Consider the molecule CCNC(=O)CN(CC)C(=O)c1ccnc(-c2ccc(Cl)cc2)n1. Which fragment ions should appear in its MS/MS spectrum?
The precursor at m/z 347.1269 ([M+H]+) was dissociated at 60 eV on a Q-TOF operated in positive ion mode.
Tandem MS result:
111.000: 5
138.011: 33
162.011: 36
189.022: 100
CCS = 181.0
